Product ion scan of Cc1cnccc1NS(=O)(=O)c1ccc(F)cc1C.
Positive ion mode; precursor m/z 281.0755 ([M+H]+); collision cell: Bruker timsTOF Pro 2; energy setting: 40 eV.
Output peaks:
[[80.050, 13] C5H6N+ / [81.057, 7] / [107.061, 7] C6H7N2+ / [108.069, 100] C6H8N2+ / [109.045, 19] C7H6F+]
Collision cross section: 161.6
